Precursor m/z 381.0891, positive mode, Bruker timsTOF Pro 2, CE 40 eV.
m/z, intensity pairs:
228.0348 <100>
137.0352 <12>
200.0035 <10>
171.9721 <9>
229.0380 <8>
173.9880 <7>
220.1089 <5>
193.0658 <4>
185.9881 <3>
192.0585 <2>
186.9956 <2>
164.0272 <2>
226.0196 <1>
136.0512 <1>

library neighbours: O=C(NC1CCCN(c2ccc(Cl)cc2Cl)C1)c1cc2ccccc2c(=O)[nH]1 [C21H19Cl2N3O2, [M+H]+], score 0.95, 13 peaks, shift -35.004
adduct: [M+H]+
formula: C17H18Cl2N4O2
smiles: O=C(NC1CCCN(c2ccc(Cl)cc2Cl)C1)c1cc2n(n1)CCO2
